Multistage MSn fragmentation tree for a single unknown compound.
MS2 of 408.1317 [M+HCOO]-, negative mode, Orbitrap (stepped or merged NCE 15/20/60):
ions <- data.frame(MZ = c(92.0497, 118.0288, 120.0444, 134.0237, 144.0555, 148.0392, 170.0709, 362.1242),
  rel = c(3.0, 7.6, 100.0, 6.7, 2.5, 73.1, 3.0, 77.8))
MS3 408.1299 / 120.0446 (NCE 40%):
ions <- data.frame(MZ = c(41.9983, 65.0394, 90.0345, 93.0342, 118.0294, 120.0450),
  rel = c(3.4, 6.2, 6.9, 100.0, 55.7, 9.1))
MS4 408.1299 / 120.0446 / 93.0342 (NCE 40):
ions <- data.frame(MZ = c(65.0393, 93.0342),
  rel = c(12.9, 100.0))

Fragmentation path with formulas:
C20H18N5O5-, minus C13H12N4O4 gives C7H6NO-, minus CHN gives C6H5O-
1. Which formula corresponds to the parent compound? C19H17N5O3
2. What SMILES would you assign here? Cn1nc(-c2cccnc2)cc1CNC(=O)Cn1c(=O)oc2ccccc21
